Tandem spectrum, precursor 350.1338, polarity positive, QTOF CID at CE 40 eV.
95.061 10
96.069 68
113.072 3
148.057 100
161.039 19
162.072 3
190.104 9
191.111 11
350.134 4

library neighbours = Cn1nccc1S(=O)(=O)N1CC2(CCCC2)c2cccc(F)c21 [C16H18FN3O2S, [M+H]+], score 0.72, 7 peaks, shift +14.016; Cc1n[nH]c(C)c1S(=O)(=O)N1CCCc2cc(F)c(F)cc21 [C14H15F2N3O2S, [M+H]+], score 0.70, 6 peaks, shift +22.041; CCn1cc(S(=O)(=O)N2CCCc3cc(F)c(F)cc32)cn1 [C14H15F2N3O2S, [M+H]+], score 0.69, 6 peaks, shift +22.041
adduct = [M+H]+
formula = C17H20FN3O2S
smiles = c1(C)c(S(=O)(=O)N2CC3(CCCC3)c3c(F)cccc32)cnn1C
